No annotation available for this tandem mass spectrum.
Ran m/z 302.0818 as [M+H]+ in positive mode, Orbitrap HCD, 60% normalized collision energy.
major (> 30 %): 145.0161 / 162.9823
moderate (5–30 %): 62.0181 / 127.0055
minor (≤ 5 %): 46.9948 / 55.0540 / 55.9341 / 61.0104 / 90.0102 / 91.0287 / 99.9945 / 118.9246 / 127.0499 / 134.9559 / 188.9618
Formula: C13H17Cl2N3O. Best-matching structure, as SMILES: O=C(Nc1cc(Cl)nc(Cl)c1)NC1CCCCCC1.
